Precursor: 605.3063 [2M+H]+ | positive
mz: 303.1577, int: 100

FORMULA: C14H18N6O2
FRAGMENTS: 303.1577 C14H19N6O2+
INSTRUMENT: Bruker timsTOF Pro 2
COLLISION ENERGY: 20 eV
CCS: 230.1
